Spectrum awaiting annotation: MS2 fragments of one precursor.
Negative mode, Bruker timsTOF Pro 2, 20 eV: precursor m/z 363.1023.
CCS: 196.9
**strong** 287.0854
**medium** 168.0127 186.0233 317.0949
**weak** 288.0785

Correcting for [M+HCOO]-, the parent compound comes out at 363.1023 - 44.9982 = 318.1041 Da.
formula_candidates=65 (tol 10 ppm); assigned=C16H18N2O3S; error=+0.9 ppm; rdbe=9
MS2 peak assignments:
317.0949 C16H17N2O3S-, loss of formic acid from the adduct (CH2O2)
287.0854 C15H15N2O2S-, loss of C2H4O3
168.0127 C7H6NO2S-, loss of C10H13NO3
Fragment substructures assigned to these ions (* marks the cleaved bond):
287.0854 *C1CN(C(=O)Cn2c(C)c(C)sc2=O)c2ccccc21
168.0127 *C(=O)Cn1c(C)c(C)sc1=O
Correct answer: Cc1sc(=O)n(CC(=O)N2CC(CO)c3ccccc32)c1C with formula C16H18N2O3S
